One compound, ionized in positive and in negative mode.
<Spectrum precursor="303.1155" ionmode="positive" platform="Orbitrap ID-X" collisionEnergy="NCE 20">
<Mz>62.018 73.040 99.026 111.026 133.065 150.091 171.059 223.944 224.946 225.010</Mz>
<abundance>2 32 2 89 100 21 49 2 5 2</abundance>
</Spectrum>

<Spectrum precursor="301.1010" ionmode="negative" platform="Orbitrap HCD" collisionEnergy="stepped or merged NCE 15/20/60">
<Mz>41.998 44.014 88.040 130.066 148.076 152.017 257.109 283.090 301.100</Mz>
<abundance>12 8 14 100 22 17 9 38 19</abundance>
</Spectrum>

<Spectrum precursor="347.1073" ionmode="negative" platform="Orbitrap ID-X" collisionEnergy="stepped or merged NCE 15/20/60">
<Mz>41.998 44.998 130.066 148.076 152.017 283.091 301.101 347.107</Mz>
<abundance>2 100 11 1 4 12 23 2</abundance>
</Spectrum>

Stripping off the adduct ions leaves 302.1082 from 303.1155 as [M+H]+, 302.1083 from 301.1010 as [M-H]-, 302.1091 from 347.1073 as [M+HCOO]-.
Q: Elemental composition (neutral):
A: C16H18N2O2S
Q: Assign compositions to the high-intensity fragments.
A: from the [M-H]- precursor, 283.090 C16H15N2OS-, 152.017 C7H6NOS-, 148.076 C9H10NO-, 130.066 C9H8N-, 88.040 C3H6NO2-
Q: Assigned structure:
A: Cc1ccc(CNC(=O)NC2c3ccccc3CC2O)s1
